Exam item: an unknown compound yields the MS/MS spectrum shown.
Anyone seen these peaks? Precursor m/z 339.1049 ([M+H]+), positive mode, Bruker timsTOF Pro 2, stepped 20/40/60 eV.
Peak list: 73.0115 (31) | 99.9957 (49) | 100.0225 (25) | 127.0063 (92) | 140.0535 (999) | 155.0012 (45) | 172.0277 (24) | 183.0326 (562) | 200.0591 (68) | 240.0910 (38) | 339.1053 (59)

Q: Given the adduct [M+H]+, what is the neutral mass? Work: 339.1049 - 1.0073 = 338.0976 Da.
Elemental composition C15H19ClN4OS (+2.4 ppm, RDBE 8), picked from 87 formulas within 10 ppm.
The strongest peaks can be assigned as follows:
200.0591 C8H11ClN3O+, loss of C7H9NS
183.0326 C8H8ClN2O+, loss of C7H12N2S
155.0012 C6H4ClN2O+, loss of C9H16N2S
140.0535 C7H10NS+, loss of C8H10ClN3O
127.0063 C5H4ClN2+, loss of C10H16N2OS
Substructures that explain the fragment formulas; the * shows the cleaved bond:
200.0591 *NC(=O)c1cnc(NCC)c(Cl)c1
183.0326 *C(=O)c1cnc(NCC)c(Cl)c1
140.0535 *C(C)(C)c1nc(C)cs1
127.0063 *Nc1ncc(*)cc1Cl
Top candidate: 5-chloro-6-(ethylamino)-N-[2-(4-methyl-1,3-thiazol-2-yl)propan-2-yl]pyridine-3-carboxamide, C15H19ClN4OS, SMILES c1sc(C(C)(C)NC(=O)c2cnc(NCC)c(Cl)c2)nc1C
Isomers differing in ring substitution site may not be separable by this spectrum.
